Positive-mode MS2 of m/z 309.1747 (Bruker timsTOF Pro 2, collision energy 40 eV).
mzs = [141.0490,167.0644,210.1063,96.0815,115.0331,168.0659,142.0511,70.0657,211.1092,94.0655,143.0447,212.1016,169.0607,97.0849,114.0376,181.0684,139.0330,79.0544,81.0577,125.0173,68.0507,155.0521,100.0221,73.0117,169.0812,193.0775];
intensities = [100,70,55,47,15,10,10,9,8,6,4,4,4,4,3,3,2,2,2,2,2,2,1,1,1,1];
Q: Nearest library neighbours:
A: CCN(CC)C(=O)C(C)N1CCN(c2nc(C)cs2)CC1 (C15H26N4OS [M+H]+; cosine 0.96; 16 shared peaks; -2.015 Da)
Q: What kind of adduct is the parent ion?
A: [M+H]+
Q: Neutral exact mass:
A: 308.1671
Q: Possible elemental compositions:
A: C15H30ClO2P (+0.7 ppm), C15H24N4OS (+1.1 ppm), C7H20F4N8O (-7.1 ppm); 22 CHNOPSFCl formulas within 10 ppm
Q: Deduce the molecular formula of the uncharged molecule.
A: C15H24N4OS
Q: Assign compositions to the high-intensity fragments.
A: 210.1063 C10H16N3S+; 167.0644 C8H11N2S+; 141.0490 C6H9N2S+
Q: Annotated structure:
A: Cc1csc(N2CCN(C(C)C(=O)N3CCCC3)CC2)n1
